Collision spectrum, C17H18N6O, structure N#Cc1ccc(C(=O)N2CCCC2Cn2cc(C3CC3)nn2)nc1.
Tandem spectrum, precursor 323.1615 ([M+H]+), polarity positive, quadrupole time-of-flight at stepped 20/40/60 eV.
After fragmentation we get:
above 30% of base peak: m/z 103.0298,214.0982
5-30%: m/z 131.0245
below 5%: m/z 76.0191,110.0606,121.0403
CCS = 179.0
